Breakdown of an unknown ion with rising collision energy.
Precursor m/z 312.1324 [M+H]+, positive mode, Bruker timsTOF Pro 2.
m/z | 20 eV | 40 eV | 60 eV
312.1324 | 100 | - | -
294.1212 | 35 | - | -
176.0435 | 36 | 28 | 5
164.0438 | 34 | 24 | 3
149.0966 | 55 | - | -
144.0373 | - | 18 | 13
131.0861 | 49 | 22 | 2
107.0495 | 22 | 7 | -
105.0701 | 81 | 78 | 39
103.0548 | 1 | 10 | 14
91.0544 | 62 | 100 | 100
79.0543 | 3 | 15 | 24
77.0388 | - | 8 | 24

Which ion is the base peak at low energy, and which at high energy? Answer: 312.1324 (C15H17F3N3O+) and 91.0544 (C7H7+), respectively.
Fragments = 294.1212 C15H15F3N3+, 176.0435 C6H5F3N3+, 164.0438 C5H5F3N3+, 149.0966 C10H13O+, 144.0373 C5H4F2N3+, 131.0861 C10H11+, 105.0701 C8H9+, 103.0548 C8H7+
Formula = C15H16F3N3O
Smiles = CC(c1ccccc1)C(CO)Nc1nccc(C(F)(F)F)n1
